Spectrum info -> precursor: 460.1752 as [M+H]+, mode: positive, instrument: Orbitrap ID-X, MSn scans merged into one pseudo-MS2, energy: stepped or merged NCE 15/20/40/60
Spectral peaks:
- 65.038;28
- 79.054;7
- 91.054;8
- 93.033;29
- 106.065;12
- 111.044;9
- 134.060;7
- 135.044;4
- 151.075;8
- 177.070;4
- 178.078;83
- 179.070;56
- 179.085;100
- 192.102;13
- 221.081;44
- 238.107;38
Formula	C27H25NO6
Smiles	c1cccc2c1C(COC(=O)NC(Cc1ccc3c(c1)OC(C)(C)O3)C(=O)O)c1ccccc1-2
Name	Fmoc-DOPA(acetonide)-OH
